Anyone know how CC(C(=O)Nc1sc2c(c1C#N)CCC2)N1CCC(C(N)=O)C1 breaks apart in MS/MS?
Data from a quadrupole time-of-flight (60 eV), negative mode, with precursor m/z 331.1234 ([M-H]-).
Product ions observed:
m/z|RelativeIntensity
128.037|6
129.045|5
134.007|8
135.015|17
136.023|28
161.018|40
162.026|100
Collision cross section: 181.7
